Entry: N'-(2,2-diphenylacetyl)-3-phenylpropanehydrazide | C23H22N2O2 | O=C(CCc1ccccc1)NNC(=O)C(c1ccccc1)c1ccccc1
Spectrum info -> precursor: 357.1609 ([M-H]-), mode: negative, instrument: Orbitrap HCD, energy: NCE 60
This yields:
(167.085, 100) = C13H11-
(41.998, 84) = CNO-
(163.086, 51) = C9H11N2O-
(165.070, 19) = C13H9-
(131.049, 7) = C9H7O-
(57.009, 5) = CHN2O-
(128.049, 3) = C9H6N-
(102.034, 2) = C7H4N-
